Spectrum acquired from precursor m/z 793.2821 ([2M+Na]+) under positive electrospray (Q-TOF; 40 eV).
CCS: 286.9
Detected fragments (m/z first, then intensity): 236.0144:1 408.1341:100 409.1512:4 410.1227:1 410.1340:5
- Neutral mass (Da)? 385.1460
- Assign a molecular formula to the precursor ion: C40H46N6NaO6S2+
- Which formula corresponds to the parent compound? C20H23N3O3S
- RDBE: 11
- Functional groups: amide; sulfonamide; benzene ring; pyridine
- What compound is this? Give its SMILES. NS(=O)(=O)c1ccc(C(=O)N2CC3(CCCCC3)C2c2ccccc2)nc1
- What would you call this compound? 6-{1-phenyl-2-azaspiro[3.5]nonane-2-carbonyl}pyridine-3-sulfonamide
